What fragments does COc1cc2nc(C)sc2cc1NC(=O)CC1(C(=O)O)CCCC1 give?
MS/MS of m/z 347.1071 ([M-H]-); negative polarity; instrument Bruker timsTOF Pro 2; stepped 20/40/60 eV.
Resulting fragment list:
# large [> 30 %]
347.108 [C17H19N2O4S-] / 193.044 [C9H9N2OS-] / 178.021 [C8H6N2OS-] / 153.056 [C8H9O3-]
# medium [5–30 %]
329.097 [C17H17N2O3S-] / 205.007 [C9H5N2O2S-] / 109.066 [C7H9O-]
# small [≤ 5 %]
177.013 [C8H5N2OS-] / 107.051 [C7H7O-]
